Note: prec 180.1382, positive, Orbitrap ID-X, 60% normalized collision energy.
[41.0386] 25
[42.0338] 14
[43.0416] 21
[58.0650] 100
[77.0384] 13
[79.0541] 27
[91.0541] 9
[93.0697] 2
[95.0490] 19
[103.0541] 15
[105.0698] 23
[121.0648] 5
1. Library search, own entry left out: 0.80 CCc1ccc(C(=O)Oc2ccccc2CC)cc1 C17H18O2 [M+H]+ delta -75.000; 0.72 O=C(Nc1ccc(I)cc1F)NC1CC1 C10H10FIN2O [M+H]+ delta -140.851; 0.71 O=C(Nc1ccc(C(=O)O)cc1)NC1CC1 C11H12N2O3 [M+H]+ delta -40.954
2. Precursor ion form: [M+H]+
3. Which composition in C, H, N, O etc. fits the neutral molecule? C11H17NO
4. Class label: Benzenoids > Phenol ethers
5. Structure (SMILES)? Cc1cccc(C)c1OCC(C)N
6. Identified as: Mexiletine
